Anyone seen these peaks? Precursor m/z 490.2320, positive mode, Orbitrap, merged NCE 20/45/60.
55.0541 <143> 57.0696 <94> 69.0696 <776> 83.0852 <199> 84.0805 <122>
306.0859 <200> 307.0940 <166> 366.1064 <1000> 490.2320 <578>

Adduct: [M+H]+
Neutral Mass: 489.2239
Formula: C26H30F3N3O3
Fragments: 366.1064 C17H15F3N3O3+; 306.0859 C15H11F3N3O+; 83.0852 C6H11+; 69.0696 C5H9+; 57.0696 C4H9+; 55.0541 C4H7+
Diagnostic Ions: 57.0696 = butyl cation
Smiles: CC1CC(n2c(Nc3ccc(OC(F)(F)F)cc3)nc3cc(CCC(=O)O)ccc32)CC(C)(C)C1
